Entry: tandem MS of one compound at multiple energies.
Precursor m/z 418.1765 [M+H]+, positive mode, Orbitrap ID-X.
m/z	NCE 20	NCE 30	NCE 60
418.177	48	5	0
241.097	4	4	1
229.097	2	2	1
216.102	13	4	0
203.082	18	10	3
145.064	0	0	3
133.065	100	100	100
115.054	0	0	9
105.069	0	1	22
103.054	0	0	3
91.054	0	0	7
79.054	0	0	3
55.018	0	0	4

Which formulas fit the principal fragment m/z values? 216.102 C13H14NO2+; 203.082 C11H11N2O2+; 133.065 C9H9O+; 105.069 C8H9+. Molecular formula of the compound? C24H23N3O4. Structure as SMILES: COc1ccccc1-c1ccc(=O)n(C2CN(C(=O)C3OCCc4ccccc43)C2)n1.
